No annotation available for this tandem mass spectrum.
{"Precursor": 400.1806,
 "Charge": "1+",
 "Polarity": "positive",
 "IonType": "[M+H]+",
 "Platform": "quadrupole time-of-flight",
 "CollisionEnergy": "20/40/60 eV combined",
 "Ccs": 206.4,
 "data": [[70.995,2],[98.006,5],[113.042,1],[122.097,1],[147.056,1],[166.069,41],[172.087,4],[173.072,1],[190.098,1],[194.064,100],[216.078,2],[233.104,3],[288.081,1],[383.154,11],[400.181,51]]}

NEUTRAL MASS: 399.1729
PRECURSOR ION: C20H26N5O2S+
FRAGMENTS: 383.154 C20H23N4O2S+; 194.064 C10H12NOS+; 172.087 C10H10N3+; 166.069 C9H12NS+; 98.006 C4H4NS+
FORMULA: C20H25N5O2S
RDBE: 11
SMILES: Cc1nc(C2CCCC2)sc1C(=O)N1CCN(c2ncccc2C(N)=O)CC1
